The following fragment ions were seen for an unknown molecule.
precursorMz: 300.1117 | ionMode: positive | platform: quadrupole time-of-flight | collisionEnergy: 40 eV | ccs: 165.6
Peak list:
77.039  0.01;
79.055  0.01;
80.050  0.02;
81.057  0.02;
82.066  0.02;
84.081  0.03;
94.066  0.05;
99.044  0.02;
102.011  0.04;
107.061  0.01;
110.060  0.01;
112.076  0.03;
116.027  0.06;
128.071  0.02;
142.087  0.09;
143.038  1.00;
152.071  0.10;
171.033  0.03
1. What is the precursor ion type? [M+H]+
2. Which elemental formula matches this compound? C13H18ClN3O3
3. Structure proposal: Cc1nn(CC(=O)N2CCCC(C(=O)O)C2)c(C)c1Cl
